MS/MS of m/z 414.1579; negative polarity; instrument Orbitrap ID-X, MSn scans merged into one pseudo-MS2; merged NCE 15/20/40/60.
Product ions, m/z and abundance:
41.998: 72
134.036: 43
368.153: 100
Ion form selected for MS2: [M+HCOO]-
Formula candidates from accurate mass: C11H24FN7O4S (+0.7 ppm), C19H20FN5O2 (-1.1 ppm), C22H19N5O (+2.0 ppm); 31 CHNOPSFCl formulas within 5 ppm
Molecular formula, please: C19H20FN5O2
Identify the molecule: 5-[3-(4-FLUOROPHENYL)-1,2,4-OXADIAZOL-5-YL]-N-[2-(MORPHOLIN-4-YL)ETHYL]PYRIDIN-2-AMINE
Identify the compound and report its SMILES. Fc1ccc(-c2noc(-c3ccc(NCCN4CCOCC4)nc3)n2)cc1
